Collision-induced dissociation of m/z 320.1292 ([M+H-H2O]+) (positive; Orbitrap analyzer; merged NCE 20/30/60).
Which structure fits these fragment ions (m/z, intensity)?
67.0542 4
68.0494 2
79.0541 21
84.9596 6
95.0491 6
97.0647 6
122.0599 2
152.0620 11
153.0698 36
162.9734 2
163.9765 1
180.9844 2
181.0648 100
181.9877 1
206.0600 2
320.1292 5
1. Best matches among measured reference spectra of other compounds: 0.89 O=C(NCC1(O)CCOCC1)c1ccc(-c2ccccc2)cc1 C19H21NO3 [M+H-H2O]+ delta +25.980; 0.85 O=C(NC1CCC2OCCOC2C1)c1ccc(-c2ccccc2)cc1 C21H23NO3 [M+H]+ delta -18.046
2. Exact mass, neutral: 337.1314
3. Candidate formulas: C14H25Cl2N3O2 (+0.3 ppm), C20H19NO4 (+3.2 ppm), C14H21F2NO6 (-3.6 ppm); 26 CHNOPSFCl formulas within 5 ppm
4. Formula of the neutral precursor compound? C20H19NO4
5. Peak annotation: 181.0648 C13H9O+; 153.0698 C12H9+; 152.0620 C12H8+; 95.0491 C6H7O+; 79.0541 C6H7+
6. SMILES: O=C(O)c1ccccc1-c1ccccc1C(=O)NC1CC2CCC1O2
